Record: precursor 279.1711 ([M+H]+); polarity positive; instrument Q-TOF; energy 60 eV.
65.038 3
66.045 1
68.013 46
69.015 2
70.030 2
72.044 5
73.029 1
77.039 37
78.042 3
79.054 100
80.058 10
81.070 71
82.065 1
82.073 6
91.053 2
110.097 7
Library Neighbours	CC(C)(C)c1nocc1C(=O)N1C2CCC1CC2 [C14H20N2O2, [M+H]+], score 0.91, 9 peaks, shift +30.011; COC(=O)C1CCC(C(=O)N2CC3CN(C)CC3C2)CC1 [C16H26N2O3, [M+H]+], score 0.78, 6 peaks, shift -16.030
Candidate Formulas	C15H22N2O3 (+2.8 ppm), C13H19FN6 (-6.1 ppm), C15H22F4 (-7.0 ppm); 13 CHNOPSFCl formulas within 10 ppm
Formula	C15H22N2O3
Fragments	110.097 C7H12N+; 81.070 C6H9+; 79.054 C6H7+; 77.039 C6H5+; 68.013 C3H2NO+
Smiles	C1CCCC12CN(C(=O)c1cc(C(C)C)no1)CCO2
